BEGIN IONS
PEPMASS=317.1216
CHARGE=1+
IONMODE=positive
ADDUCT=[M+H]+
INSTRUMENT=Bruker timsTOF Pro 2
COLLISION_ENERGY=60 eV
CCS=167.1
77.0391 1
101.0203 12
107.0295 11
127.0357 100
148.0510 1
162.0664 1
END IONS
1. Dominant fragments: 127.0357 C7H5F2+, 107.0295 C7H4F+
2. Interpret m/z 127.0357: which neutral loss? C9H10N4O
3. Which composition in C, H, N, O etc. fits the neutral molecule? C16H14F2N4O
4. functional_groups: aniline nitrogen; benzene ring; pyrimidine; aryl fluoride
5. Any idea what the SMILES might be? Cc1noc2ncnc(N(Cc3ccc(F)cc3F)C3CC3)c12
